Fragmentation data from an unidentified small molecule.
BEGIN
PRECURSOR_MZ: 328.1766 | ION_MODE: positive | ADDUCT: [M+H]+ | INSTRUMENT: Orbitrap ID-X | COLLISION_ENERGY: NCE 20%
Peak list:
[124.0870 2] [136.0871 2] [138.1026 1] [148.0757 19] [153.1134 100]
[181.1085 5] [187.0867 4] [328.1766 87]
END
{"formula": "C17H21N5O2", "smiles": "O=C(NCc1nnc2n1CCCC2)C1NCCOc2ccccc21"}
